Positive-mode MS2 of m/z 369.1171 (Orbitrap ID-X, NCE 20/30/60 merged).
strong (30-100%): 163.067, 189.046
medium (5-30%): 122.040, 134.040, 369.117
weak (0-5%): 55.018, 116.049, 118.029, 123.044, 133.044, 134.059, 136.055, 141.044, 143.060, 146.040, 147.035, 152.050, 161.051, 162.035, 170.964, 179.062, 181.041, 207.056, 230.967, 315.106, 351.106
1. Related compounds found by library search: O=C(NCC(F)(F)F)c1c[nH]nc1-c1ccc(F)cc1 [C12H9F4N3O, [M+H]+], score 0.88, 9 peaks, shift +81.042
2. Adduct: [M+H]+
3. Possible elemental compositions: C9H22ClFN4O8 (-3.2 ppm), C19H14F2N4O2 (+3.6 ppm), C21H20O4S (+4.3 ppm); 67 CHNOPSFCl formulas within 5 ppm
4. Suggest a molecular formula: C19H14F2N4O2
5. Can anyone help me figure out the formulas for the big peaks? 351.106 C19H13F2N4O+; 207.056 C10H8FN2O2+; 189.046 C10H6FN2O+; 163.067 C9H8FN2+; 162.035 C9H5FNO+; 161.051 C9H6FN2+; 134.040 C8H5FN+; 122.040 C7H5FN+
6. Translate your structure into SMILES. C=CC(=O)Nc1cc(NC(=O)c2cnn(-c3ccccc3F)c2)ccc1F
